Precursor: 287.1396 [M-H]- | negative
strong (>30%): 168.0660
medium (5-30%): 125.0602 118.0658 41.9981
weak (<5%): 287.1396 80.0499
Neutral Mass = 288.1474
Formula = C16H20N2O3
Fragments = 168.0660 C8H10NO3-; 125.0602 C7H9O2-; 118.0658 C8H8N-; 41.9981 CNO-
Smiles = O=C(NC1(C(=O)O)CCCCC1)N1CCc2ccccc21
Instrument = Orbitrap ID-X
Collision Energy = NCE 30
